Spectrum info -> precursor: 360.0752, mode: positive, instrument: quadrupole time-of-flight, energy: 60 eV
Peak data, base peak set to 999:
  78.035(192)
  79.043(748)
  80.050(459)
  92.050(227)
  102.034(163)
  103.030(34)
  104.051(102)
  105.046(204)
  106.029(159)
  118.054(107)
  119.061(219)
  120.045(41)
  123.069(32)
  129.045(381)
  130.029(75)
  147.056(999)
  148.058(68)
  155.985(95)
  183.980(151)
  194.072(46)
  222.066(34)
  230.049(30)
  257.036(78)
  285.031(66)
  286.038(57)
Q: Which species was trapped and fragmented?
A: [M+H]+
Q: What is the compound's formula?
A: C17H14ClN3O4
Q: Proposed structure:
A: COc1cc(NC(=O)c2cc(-c3cccnc3)on2)c(OC)cc1Cl
